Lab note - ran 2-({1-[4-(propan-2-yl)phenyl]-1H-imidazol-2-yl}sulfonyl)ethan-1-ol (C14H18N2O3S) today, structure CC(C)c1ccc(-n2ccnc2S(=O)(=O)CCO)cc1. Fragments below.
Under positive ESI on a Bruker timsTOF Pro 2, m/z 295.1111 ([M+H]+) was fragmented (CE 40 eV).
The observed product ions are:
strong, over 30%: 171.092, 187.124, 172.099, 133.052, 132.045, 277.101, 174.092 | medium, 5 to 30%: 145.077
